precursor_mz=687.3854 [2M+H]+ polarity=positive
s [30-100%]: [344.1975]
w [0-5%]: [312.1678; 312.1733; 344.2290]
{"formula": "C19H25N3O3", "rdbe": "9", "instrument": "Bruker timsTOF Pro 2", "collision_energy": "20 eV", "ccs": "261.8"}
